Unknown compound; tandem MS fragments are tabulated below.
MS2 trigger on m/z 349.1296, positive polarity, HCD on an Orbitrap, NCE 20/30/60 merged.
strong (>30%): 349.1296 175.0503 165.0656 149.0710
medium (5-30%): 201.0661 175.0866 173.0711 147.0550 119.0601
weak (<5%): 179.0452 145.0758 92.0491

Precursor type [M+H]+; M(neutral) = 349.1296 - 1.0073 = 348.1223 Da.
Searched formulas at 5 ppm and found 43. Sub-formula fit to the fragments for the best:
C10H18FN8O3P -0.1 ppm, 100%
C19H16N4O3 +0.2 ppm, 100%
C14H17ClN8O +2.7 ppm, 99%
C16H17FN4O4 -3.0 ppm, 100%
C17H21N2O4P -4.5 ppm, 100%
Tied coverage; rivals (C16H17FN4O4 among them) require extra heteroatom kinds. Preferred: C19H16N4O3, +0.2 ppm, RDBE 14.
Breaking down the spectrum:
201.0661 C11H9N2O2+, loss of C8H8N2O
175.0866 C10H11N2O+, loss of C9H6N2O2
175.0503 C9H7N2O2+, loss of C10H10N2O
173.0711 C10H9N2O+, loss of C9H8N2O2
149.0710 C8H9N2O+, loss of C11H8N2O2
147.0550 C8H7N2O+, loss of C11H10N2O2
145.0758 C9H9N2+, loss of C10H8N2O3
119.0601 C7H7N2+, loss of C12H10N2O3
Fragmentation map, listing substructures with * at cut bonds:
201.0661 *C(=O)Nc1ccc(C)c(-c2ncco2)c1
175.0866 *Nc1ccc(C)c(-c2ncco2)c1
175.0503 *C(=O)c1ccc2[nH]c(=O)n(C)c2c1
173.0711 *Nc1ccc(C)c(-c2ncco2)c1
The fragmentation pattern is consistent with Cc1ccc(NC(=O)c2ccc3[nH]c(=O)n(C)c3c2)cc1-c1ncco1, formula C19H16N4O3.
